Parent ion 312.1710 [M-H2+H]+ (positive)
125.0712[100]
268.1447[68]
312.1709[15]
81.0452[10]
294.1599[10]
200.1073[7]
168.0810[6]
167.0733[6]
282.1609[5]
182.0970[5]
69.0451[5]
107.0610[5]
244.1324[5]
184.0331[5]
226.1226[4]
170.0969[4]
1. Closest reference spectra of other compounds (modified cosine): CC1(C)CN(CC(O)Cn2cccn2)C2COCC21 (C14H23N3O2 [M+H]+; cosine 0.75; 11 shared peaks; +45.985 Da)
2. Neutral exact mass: 313.1790
3. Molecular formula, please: C18H23N3O2
4. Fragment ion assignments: 294.1599 C18H20N3O+, 268.1447 C16H18N3O+, 200.1073 C13H14NO+, 125.0712 C6H9N2O+, 81.0452 C4H5N2+
5. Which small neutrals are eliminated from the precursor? H2O (water) to 294.1599
6. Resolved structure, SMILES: OC(CN1CC2(CCOCC2)c2ccccc21)Cn1cccn1
7. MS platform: Bruker timsTOF Pro 2
8. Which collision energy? stepped 20/40/60 eV
9. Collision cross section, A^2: 173.4
